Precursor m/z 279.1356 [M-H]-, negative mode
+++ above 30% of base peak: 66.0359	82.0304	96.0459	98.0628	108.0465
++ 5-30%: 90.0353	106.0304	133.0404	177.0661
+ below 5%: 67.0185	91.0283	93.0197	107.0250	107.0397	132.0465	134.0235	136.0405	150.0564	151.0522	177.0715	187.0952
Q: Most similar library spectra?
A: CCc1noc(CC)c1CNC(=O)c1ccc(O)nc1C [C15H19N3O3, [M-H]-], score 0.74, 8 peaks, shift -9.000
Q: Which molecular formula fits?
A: C14H20N2O4
Q: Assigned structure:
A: CCOC(=O)CCC(C)NC(=O)c1ccc(C)[nH]c1=O
Q: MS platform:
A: Bruker timsTOF Pro 2
Q: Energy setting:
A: 60 eV
Q: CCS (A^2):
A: 170.4
